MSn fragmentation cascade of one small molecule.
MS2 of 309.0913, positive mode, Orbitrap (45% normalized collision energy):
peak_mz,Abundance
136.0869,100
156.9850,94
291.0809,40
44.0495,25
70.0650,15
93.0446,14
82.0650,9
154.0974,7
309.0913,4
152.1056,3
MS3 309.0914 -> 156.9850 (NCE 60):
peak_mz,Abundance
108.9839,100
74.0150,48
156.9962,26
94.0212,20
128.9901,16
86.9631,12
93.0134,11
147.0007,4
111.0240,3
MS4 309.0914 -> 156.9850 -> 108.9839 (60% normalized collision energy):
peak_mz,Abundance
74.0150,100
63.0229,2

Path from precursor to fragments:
C14H15ClFN4O+ -(C7H12N4)-> C7H3ClFO+ -(CHFO)-> C6H2Cl+
1. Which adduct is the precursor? [M+H]+
2. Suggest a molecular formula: C14H14ClFN4O
3. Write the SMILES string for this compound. CN(C)c1ccnc(CNC(=O)c2c(F)cccc2Cl)n1
